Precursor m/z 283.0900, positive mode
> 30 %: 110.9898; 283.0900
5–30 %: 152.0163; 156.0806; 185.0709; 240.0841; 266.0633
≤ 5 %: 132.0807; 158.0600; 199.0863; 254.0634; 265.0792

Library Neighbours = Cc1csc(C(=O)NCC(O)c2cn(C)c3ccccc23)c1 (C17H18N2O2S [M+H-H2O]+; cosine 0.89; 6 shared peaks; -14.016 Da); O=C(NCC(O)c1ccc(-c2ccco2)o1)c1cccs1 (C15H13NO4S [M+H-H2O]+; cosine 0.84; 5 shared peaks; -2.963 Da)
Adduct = [M+H-H2O]+
Formula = C16H16N2O2S
Precursor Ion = C16H15N2OS+
Fragments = 266.0633 C16H12NOS+, 185.0709 C11H9N2O+, 156.0806 C11H10N+, 152.0163 C7H6NOS+, 110.9898 C5H3OS+
Groups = amide; alcohol; benzene ring; indole; thiophene
Smiles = Cn1ccc2cc(C(O)CNC(=O)c3ccsc3)ccc21
Instrument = Orbitrap ID-X
Collision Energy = 20% (normalized)
